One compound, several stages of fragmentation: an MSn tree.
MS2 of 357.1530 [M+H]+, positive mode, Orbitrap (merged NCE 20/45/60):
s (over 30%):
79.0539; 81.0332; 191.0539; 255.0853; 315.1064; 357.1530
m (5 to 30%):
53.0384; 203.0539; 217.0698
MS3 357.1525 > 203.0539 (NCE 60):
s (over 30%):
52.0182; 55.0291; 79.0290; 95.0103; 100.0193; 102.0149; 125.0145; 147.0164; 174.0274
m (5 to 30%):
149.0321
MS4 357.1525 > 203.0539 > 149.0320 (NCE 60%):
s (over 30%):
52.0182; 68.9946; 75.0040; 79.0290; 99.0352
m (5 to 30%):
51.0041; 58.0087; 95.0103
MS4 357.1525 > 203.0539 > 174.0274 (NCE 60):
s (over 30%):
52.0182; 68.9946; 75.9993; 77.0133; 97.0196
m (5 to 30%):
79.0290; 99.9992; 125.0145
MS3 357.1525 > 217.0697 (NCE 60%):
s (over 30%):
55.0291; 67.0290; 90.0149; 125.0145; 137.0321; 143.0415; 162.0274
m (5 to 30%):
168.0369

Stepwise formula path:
C16H20F3N4O2+ -(C9H14O2)-> C7H6F3N4+ -(C2H2N2)-> C5H4F3N2+
C16H20F3N4O2+ -(C9H14O2)-> C7H6F3N4+ -(CH3N)-> C6H3F3N3+
C16H20F3N4O2+ -(C8H12O2)-> C8H8F3N4+
1. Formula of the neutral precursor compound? C16H19F3N4O2
2. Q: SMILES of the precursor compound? CC1CCN1c1nc(N2CC3C(CC(=O)O)C3C2)cc(C(F)(F)F)n1
3. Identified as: Ketohexokinase inhibitor 1
